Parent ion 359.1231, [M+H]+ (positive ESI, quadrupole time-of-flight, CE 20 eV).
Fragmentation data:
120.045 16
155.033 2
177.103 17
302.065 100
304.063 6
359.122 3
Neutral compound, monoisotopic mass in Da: 358.1151. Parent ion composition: C19H20FN2O2S+. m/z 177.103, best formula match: C10H13N2O+. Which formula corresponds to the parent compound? C19H19FN2O2S. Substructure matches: amide, thioether, benzene ring, aryl fluoride. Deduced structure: O=C(CCSc1ccccc1F)Nc1cccc(C(=O)NC2CC2)c1.
